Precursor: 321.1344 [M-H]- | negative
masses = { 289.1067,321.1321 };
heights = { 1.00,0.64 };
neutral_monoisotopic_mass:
322.1416
Best-fit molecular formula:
C17H22O6
Q: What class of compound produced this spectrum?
Macrolides and analogues
functional_groups:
lactone, ketone, phenol, methoxy, benzene ring
Substance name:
11-beta-methoxycurvularin
Output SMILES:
COC1CCCC(C)OC(=O)Cc2cc(O)cc(O)c2C(=O)C1
Which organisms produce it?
Aspergillus terreus
Instrument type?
Orbitrap ID-X
CE:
NCE 20
